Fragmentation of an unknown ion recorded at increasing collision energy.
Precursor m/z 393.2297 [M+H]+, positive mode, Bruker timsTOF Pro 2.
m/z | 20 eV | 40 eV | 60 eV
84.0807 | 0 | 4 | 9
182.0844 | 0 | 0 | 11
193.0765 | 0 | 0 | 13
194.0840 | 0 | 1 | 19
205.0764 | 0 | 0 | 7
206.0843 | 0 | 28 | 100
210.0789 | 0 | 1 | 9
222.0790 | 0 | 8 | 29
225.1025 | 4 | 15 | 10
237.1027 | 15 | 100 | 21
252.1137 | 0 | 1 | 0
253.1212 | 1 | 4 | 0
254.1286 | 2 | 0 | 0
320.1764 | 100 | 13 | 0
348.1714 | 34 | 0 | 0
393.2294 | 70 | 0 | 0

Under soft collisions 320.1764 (C20H22N3O+) leads; under hard collisions 206.0843 (C14H10N2+) leads.
{"fragments": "348.1714 C21H22N3O2+; 320.1764 C20H22N3O+; 237.1027 C15H13N2O+; 225.1025 C14H13N2O+; 222.0790 C14H10N2O+; 206.0843 C14H10N2+; 194.0840 C13H10N2+; 193.0765 C13H9N2+", "formula": "C23H28N4O2", "smiles": "CCNC(=O)C1(NCc2nc3ccccc3n2-c2ccc(OC)cc2)CCCC1"}
